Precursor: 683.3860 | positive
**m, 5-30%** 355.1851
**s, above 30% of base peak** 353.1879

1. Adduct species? [2M+Na]+
2. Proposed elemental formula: C16H30N2O3S
3. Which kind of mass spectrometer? Bruker timsTOF Pro 2
4. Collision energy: stepped 20/40/60 eV
5. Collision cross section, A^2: 266.6
